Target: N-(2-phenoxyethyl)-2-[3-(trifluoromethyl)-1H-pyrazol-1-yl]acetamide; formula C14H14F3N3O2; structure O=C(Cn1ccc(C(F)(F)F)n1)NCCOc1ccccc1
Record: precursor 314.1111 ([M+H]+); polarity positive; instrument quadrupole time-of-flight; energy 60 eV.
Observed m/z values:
m/z (Th)  height    label
75.004    92
77.039    82        C6H5+
79.029    128       C4H3N2+
88.012    38
91.055    31
99.035    240       C4H4FN2+
101.020   320
102.015   137       C4H2F2N+
122.021   60
129.026   232       C5H3F2N2+
149.033   1000      C5H4F3N2+
156.037   360       C6H4F2N3+
CCS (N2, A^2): 170.2
